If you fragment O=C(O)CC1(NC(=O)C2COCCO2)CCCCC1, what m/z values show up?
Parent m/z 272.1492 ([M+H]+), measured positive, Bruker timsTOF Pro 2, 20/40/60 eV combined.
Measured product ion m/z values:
**s, above 30% of base peak** 132.067 [C5H10NO3+] / 123.081 [C8H11O+] / 87.045 [C4H7O2+] / 81.070 [C6H9+] / 254.139 [C13H20NO4+]
**m, 5-30%** 95.086 [C7H11+] / 212.129 [C11H18NO3+] / 79.054 [C6H7+] / 98.097 [C6H12N+] / 272.149 [C13H22NO5+] / 141.092 [C8H13O2+]
CCS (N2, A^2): 159.4
